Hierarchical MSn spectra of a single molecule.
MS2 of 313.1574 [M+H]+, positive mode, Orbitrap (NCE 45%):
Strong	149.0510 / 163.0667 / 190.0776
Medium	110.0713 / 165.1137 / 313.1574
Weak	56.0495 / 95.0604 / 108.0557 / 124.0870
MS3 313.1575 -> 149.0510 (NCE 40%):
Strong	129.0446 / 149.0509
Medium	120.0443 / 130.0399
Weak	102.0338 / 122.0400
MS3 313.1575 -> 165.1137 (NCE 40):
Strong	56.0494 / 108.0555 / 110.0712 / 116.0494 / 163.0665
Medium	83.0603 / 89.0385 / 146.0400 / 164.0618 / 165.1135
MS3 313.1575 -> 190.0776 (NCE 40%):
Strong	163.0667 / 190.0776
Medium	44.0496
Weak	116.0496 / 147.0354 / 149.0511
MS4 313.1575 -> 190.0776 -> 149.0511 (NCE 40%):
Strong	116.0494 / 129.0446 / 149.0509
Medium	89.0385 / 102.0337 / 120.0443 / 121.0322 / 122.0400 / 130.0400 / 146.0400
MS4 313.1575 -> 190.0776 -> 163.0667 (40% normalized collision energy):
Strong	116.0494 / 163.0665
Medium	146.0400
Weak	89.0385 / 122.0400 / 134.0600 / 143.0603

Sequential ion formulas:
C16H18FN6+ -(C8H12N4)-> C8H6FN2+
C16H18FN6+ -(C8H5FN2)-> C8H13N4+
C16H18FN6+ -(C6H9N3)-> C10H9FN3+ -(C2H3N)-> C8H6FN2+
C16H18FN6+ -(C6H9N3)-> C10H9FN3+ -(CHN)-> C9H8FN2+
State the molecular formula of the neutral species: C16H17FN6
Suggested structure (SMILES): Cn1cc(N2CCN(c3ncnc4c(F)cccc34)CC2)cn1
